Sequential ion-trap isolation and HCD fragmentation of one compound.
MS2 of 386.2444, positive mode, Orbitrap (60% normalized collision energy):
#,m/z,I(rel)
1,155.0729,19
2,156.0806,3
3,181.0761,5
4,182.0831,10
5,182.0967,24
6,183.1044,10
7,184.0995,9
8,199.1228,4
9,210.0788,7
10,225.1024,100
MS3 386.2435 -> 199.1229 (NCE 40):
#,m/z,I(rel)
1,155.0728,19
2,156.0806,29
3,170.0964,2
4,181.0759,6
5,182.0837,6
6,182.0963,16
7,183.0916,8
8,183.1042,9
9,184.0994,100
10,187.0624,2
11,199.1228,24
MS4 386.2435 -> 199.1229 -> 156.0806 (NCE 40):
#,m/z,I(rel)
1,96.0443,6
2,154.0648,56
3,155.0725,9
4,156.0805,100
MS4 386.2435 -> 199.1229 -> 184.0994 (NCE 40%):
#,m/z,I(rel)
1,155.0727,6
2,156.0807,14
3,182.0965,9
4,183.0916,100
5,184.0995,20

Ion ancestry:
C22H32N3O3+ -(C9H17NO3)-> C13H15N2+ -(C2H5N)-> C11H10N+
C22H32N3O3+ -(C9H17NO3)-> C13H15N2+ -(CH3)-> C12H12N2+
Q: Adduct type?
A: [M+H]+
Q: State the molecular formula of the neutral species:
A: C22H31N3O3
Q: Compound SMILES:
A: CC(NC(=O)NC(CO)CC(O)C(C)(C)C)c1ccc(-c2ccncc2)cc1
